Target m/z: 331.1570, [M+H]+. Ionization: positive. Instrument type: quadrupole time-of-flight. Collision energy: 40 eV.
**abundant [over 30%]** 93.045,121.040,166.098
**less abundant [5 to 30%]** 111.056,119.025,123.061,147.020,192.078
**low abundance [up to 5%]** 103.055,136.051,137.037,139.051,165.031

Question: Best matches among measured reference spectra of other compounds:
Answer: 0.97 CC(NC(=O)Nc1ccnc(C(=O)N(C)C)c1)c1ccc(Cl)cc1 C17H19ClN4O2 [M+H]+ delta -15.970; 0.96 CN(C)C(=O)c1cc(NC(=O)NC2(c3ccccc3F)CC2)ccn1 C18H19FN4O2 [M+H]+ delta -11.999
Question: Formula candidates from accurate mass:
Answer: C11H27ClN4O3S (+1.5 ppm), C17H19FN4O2 (+1.6 ppm), C13H28Cl2N2O3 (+6.1 ppm), C14H25F3O3S (+6.3 ppm), C10H24F2N6S2 (+7.7 ppm); 50 CHNOPSFCl formulas within 10 ppm
Question: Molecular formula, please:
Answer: C17H19FN4O2
Question: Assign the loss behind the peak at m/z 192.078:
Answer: C8H10FN
Question: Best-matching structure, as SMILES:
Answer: CC(NC(=O)Nc1ccnc(C(=O)N(C)C)c1)c1ccc(F)cc1
Question: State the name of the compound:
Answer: 4-({[(1R)-1-(4-fluorophenyl)ethyl]carbamoyl}amino)-N,N-dimethylpyridine-2-carboxamide
